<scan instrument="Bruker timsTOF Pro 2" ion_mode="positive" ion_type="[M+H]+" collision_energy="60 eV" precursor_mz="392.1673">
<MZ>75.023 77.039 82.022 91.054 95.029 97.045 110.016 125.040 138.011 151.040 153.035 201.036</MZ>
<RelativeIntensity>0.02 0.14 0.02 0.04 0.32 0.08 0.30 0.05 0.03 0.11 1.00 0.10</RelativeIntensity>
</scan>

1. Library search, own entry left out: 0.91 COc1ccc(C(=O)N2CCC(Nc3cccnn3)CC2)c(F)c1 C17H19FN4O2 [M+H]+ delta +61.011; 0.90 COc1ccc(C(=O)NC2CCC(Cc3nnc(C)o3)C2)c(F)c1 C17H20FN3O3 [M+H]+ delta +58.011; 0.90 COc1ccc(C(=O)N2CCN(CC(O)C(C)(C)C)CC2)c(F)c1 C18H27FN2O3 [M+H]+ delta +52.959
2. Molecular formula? C21H23F2NO4
3. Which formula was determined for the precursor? C21H24F2NO4+
4. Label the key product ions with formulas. 201.036 C9H7F2O3+; 153.035 C8H6FO2+; 138.011 C7H3FO2+; 125.040 C7H6FO+; 91.054 C7H7+; 77.039 C6H5+
5. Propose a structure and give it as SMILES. COc1ccc(C(=O)NCC2(c3ccccc3)CCOCC2)c(OC(F)F)c1
